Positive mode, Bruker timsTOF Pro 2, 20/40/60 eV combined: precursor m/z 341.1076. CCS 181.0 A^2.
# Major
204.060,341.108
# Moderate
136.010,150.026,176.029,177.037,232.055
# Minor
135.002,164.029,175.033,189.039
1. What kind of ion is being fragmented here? [M+H]+
2. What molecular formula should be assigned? C17H16N4O2S
3. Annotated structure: O=C(Nc1ccccc1O)C1CCCN1c1ncnc2sccc12
